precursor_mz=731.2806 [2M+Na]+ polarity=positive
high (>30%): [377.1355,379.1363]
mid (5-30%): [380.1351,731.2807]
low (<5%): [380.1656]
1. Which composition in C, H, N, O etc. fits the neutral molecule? C16H23ClN4O3
2. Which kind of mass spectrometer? Bruker timsTOF Pro 2
3. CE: 20 eV
4. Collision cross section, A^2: 275.4
